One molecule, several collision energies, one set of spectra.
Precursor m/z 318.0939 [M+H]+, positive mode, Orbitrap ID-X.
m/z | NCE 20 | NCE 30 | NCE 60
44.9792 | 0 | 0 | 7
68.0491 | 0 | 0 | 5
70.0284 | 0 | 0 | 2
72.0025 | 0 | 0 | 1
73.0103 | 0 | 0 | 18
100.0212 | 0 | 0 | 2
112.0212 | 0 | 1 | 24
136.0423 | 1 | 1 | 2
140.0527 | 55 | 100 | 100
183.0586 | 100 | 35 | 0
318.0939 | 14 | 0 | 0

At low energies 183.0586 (C8H11N2OS+) dominates the spectrum; 140.0527 (C7H10NS+) does so at high energies.
{"fragments": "183.0586 C8H11N2OS+, 140.0527 C7H10NS+, 112.0212 C5H6NS+, 73.0103 C3H5S+", "formula": "C12H19N3O3S2", "smiles": "CCC(NC(=O)N1CCS(=O)(=O)CC1)c1nc(C)cs1"}
